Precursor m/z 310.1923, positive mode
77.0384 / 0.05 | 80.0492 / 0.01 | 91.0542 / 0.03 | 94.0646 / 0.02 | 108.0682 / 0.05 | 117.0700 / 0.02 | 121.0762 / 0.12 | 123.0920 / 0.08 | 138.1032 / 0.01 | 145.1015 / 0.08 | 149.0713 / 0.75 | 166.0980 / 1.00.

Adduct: [M+H]+
Candidate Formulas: C17H28NO2P (-2.4 ppm), C19H23N3O (+2.9 ppm), C13H25F2N3O3 (-4.4 ppm), C14H29FNO3P (-6.1 ppm); 14 CHNOPSFCl formulas within 10 ppm
Formula: C19H23N3O
Fragments: 166.0980 C8H12N3O+, 149.0713 C8H9N2O+, 121.0762 C7H9N2+
Rdbe: 10
Smiles: CCc1nnc(C)cc1C(=O)NC1(C)CCCc2ccccc21
Instrument: Bruker timsTOF Pro 2
Collision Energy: 40 eV
Ccs: 178.9
